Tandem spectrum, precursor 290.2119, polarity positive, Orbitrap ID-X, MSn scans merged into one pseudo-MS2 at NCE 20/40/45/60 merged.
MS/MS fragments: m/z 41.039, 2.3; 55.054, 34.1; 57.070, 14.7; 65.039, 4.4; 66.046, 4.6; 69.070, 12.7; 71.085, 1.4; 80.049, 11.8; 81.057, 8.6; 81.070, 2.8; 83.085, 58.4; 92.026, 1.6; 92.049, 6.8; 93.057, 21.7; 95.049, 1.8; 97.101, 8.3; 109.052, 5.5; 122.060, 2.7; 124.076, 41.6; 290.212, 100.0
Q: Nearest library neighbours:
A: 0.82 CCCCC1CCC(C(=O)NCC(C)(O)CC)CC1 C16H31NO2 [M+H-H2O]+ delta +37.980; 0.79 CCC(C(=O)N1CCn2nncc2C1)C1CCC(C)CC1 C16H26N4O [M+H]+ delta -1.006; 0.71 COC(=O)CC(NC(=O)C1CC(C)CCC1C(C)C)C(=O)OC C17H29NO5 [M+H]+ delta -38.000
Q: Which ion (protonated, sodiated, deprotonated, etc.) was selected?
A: [M+H]+
Q: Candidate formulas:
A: C11H27N7S (-0.8 ppm), C18H27NO2 (+1.5 ppm), C15H28FNO3 (-2.4 ppm), C13H28ClN5 (+4.5 ppm)
Q: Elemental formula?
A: C18H27NO2
Q: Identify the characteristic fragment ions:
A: 57.070 = butyl cation
Q: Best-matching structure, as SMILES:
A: COc1ccc(NC(=O)C2CC(C)CCC2C(C)C)cc1
